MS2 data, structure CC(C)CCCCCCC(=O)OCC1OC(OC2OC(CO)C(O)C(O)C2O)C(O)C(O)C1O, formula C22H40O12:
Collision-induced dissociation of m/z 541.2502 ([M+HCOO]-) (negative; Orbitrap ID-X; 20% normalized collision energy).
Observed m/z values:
strong (>30%): 171.1389 323.0962
medium (5-30%): 495.2419
weak (<5%): 87.0087 101.0245 143.0349 341.1061
